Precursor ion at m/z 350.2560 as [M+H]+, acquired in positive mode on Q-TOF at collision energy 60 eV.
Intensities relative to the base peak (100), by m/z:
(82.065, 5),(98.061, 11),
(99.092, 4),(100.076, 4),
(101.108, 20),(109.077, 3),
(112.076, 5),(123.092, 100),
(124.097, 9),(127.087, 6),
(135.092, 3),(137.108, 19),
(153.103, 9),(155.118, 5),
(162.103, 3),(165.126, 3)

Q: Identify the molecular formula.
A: C18H31N5O2
Q: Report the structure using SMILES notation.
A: Cc1nn(C)c(C)c1C1COCCN1CCC(=O)N1CCN(C)CC1
Q: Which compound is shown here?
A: 1-(4-methylpiperazin-1-yl)-3-[3-(1,3,5-trimethyl-1H-pyrazol-4-yl)morpholin-4-yl]propan-1-one
